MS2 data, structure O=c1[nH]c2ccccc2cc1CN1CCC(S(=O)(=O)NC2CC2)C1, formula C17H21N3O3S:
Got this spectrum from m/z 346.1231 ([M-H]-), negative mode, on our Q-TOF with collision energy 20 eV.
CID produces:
strong (>30%): 225.104 [C14H13N2O-] 346.124 [C17H20N3O3S-]
medium (5-30%): 120.013 [C3H6NO2S-] 189.071 223.089
CCS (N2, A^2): 176.9
